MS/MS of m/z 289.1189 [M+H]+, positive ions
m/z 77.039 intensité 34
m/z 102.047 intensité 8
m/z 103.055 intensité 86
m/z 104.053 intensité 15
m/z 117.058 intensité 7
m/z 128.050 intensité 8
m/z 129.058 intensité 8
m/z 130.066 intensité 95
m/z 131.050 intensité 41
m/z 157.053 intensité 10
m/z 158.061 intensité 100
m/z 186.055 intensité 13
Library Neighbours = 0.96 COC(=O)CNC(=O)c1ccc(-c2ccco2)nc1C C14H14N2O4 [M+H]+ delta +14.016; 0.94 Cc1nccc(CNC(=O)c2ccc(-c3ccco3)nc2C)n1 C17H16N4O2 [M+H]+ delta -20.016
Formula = C15H16N2O4
Fragments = 158.061 C10H8NO+; 130.066 C9H8N+; 77.039 C6H5+
Groups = ester; amide; methoxy; pyridine; furan
Smiles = COC(=O)C(C)NC(=O)c1ccc(-c2ccco2)nc1C
Name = methyl (2S)-2-{[6-(furan-2-yl)-2-methylpyridin-3-yl]formamido}propanoate
Instrument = Bruker timsTOF Pro 2
Collision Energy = 60 eV
Ccs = 168.0
